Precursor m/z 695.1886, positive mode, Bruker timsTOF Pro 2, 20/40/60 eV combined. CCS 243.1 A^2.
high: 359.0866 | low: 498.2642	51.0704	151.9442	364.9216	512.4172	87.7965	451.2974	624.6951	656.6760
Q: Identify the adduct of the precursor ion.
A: [2M+Na]+
Q: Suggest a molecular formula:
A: C15H17ClN4O3
